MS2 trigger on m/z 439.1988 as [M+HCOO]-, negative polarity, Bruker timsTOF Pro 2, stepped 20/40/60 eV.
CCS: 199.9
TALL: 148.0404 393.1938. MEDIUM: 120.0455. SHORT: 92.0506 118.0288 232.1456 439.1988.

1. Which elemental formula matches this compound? C22H26N4O3
2. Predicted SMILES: O=C(CCN1C(=O)COc2ccccc21)NCc1ccnc(N2CCCCC2)c1
